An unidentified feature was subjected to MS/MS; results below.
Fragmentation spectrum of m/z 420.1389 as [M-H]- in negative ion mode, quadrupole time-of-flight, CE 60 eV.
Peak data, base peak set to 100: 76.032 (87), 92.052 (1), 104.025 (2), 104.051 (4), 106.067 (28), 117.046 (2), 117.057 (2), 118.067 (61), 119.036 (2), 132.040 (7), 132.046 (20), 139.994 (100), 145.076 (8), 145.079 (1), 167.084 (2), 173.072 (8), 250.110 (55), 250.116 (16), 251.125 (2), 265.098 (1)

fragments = 250.110 C16H14N2O-, 118.067 C8H8N-, 76.032 C6H4-
formula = C23H23N3O3S
smiles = CN(c1ccccc1)S(=O)(=O)c1ccc(C(=O)NCC2(c3ccncc3)CC2)cc1
name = 4-[methyl(phenyl)sulfamoyl]-N-{[1-(pyridin-4-yl)cyclopropyl]methyl}benzamide
